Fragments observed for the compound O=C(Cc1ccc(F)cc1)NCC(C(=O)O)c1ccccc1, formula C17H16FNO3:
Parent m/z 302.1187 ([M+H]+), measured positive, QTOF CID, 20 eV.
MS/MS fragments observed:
103.0545(158), 109.0452(106), 120.0814(1000), 131.0499(114), 148.0764(588), 166.0866(106), 256.1133(627), 284.1083(349)
Ion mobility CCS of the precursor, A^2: 164.2
